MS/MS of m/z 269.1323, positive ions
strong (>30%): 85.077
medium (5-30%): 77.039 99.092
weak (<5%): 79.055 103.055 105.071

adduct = [M+H]+
formula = C13H20N2O2S
precursor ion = C13H21N2O2S+
name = (2R)-1-(2-ethylbenzenesulfonyl)-2-methylpiperazine
smiles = CCc1ccccc1S(=O)(=O)N1CCNCC1C
instrument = Bruker timsTOF Pro 2
collision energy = 60 eV
ccs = 161.2
